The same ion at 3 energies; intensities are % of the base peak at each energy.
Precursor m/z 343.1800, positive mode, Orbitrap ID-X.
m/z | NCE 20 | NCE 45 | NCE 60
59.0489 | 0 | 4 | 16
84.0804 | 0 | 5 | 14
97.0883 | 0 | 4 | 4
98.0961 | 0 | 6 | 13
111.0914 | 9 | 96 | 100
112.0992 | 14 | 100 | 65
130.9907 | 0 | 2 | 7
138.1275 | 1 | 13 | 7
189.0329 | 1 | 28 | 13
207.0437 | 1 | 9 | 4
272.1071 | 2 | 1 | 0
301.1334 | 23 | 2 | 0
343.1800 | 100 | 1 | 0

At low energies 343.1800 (C15H27N4O3S+) dominates the spectrum; 111.0914 (C6H11N2+) does so at high energies.
- Which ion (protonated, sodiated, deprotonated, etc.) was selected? [M+H]+
- Neutral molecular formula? C15H26N4O3S
- Tentative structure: COCCn1cc(S(=O)(=O)N2CC(N3CCCC3)CC2C)cn1
